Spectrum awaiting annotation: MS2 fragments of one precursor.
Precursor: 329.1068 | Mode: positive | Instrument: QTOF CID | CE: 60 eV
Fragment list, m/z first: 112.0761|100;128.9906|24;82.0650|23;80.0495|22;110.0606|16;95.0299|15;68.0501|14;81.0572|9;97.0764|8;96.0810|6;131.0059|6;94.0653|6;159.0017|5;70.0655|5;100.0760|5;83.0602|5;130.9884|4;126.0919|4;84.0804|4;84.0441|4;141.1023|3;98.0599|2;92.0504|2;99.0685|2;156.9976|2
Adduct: [M+H]+
Formula: C15H18ClFN2O3
Smiles: CN1CCOC2CN(C(=O)COc3ccc(F)cc3Cl)CC21
Name: 1-[(4aS,7aR)-4-methyl-octahydropyrrolo[3,4-b][1,4]oxazin-6-yl]-2-(2-chloro-4-fluorophenoxy)ethan-1-one
